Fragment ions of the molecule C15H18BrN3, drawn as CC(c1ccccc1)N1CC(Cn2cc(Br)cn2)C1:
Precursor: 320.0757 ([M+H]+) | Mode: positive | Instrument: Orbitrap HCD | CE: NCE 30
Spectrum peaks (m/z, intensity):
+, ≤ 5 % at m/z 134.0964.
++, 5–30 % at m/z 201.0023.
+++, > 30 % at m/z 105.0698; 216.0133; 320.0759.
